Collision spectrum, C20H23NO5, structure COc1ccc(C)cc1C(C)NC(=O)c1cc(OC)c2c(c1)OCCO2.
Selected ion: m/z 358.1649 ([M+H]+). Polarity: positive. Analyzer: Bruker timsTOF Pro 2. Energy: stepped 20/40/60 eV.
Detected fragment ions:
77.0390  0.02 = C6H5+
91.0545  0.19 = C7H7+
93.0703  0.02 = C7H9+
103.0547  0.04 = C8H7+
104.0621  0.02 = C8H8+
115.0546  0.03 = C9H7+
117.0703  0.12 = C9H9+
119.0860  0.21 = C9H11+
134.0732  0.10 = C9H10O+
149.0967  1.00 = C10H13O+
167.0709  0.06 = C9H11O3+
193.0500  0.14 = C10H9O4+
210.0765  0.10 = C10H12NO4+
Collision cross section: 191.3
